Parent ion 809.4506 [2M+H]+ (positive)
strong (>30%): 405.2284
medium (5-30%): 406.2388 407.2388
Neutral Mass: 404.2212
Formula: C24H28N4O2
Precursor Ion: C48H57N8O4+
Fragments: 405.2284 C24H29N4O2+
Rdbe: 13
Instrument: Bruker timsTOF Pro 2
Collision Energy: 40 eV
Ccs: 282.1
